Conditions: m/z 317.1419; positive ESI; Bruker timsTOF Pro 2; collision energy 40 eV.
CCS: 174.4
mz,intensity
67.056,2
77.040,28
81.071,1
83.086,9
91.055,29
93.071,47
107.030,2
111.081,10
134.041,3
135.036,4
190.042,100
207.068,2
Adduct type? [M+H]+
Best-fit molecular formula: C16H17FN4O2
Predicted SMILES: O=C(NC12CCCC1OCC2)c1cnn(-c2ccc(F)cc2)n1
